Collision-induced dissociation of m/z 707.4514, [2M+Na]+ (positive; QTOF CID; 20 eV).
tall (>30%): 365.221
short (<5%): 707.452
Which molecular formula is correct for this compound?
C21H30N2O2
Fragment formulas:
365.221 C21H30N2NaO2+
Calculate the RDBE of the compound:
8
